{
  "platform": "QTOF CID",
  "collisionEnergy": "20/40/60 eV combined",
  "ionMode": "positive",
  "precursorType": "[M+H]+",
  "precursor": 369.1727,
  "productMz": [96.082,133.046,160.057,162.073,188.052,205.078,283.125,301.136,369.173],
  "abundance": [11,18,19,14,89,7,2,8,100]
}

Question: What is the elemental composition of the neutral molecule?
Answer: C20H21FN4O2
Question: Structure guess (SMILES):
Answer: O=C(NC1CC(Cn2ccnc2)CC1O)c1c[nH]cc1-c1ccc(F)cc1
